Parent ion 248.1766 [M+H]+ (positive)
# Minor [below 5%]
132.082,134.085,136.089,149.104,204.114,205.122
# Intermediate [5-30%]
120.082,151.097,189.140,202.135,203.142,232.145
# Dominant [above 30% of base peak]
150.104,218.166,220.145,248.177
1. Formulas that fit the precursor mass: C11H22FN3O2 (-1.1 ppm), C12H26NO2P (-3.2 ppm), C14H21N3O (+3.5 ppm); 5 CHNOPSFCl formulas within 10 ppm
2. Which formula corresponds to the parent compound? C14H21N3O
3. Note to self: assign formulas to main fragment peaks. 232.145 C13H18N3O+; 220.145 C12H18N3O+; 218.166 C13H20N3+; 205.122 C11H15N3O+; 202.135 C12H16N3+; 189.140 C12H17N2+; 150.104 C8H12N3+; 134.085 C8H10N2+
4. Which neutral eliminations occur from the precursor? C2H4 (ethylene) to 220.145; CH2O (formaldehyde) to 218.166
5. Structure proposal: CC(C)c1nccc(N2CCC3(CCO3)CC2)n1
6. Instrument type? Bruker timsTOF Pro 2
7. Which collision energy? 40 eV
8. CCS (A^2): 160.2
